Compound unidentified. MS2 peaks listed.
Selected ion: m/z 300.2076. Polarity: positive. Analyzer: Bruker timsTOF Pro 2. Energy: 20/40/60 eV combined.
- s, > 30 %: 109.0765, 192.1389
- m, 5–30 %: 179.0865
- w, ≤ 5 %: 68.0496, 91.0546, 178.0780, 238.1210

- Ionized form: [M+H]+
- Assigned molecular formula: C18H25N3O
- Connectivity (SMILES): Cc1n[nH]c(C)c1CNCC1CCCOC1c1ccccc1
